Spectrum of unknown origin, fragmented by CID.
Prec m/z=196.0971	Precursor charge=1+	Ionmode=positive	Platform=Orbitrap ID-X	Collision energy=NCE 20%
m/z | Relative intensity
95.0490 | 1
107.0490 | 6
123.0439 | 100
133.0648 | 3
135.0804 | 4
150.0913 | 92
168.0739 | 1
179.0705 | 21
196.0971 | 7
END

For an [M+H]+ ion, the uncharged species has mass 196.0971 - 1.0073 = 195.0898 Da.
Even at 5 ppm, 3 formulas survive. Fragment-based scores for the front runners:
C10H13NO3 +1.4 ppm, 99%
C8H15F2NS +2.5 ppm, 9%
C7H14FNO4 -4.4 ppm, 0%
Peak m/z 150.0913 is consistent with C9H12NO+, a subformula of C10H13NO3 but not of C8H15F2NS.
Formula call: C10H13NO3 | +1.4 ppm | RDBE 5
Given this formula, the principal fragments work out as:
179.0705 C10H11O3+, loss of ammonia (H3N)
150.0913 C9H12NO+, loss of formic acid (or H2O + CO) (CH2O2)
135.0804 C9H11O+, loss of CH3NO2
107.0490 C7H7O+, loss of C3H7NO2; hydroxybenzyl
Which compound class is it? Phenylpropanoids and polyketides / Phenylpropanoic acids
The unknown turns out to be Metyrosine; its formula is C10H13NO3 and its SMILES is c1(CC(C)(N)C(=O)O)ccc(O)cc1.
